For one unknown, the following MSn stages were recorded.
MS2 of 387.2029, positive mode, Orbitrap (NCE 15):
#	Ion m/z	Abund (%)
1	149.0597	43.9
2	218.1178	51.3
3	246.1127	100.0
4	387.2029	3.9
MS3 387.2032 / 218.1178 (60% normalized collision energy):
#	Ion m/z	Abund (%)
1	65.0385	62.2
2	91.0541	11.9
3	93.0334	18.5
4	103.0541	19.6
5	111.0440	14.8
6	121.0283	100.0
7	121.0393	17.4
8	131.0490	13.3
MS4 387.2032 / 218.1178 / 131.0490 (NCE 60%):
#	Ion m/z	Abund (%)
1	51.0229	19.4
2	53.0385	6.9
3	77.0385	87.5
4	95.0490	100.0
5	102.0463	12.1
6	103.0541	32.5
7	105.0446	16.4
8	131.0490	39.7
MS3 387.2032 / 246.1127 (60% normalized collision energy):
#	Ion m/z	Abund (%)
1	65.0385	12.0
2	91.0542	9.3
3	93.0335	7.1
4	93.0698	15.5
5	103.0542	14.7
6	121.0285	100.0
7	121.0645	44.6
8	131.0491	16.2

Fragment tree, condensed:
C20H27N4O4+, minus C7H11N3O2 gives C13H16NO2+, minus C4H9NO gives C9H7O+
C20H27N4O4+, minus C6H11N3O gives C14H16NO3+
1. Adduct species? [M+H]+
2. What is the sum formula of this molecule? C20H26N4O4
3. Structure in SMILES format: CCOc1ccccc1C(=O)N1CCCC1C(=O)Nc1cnn(CCOC)c1
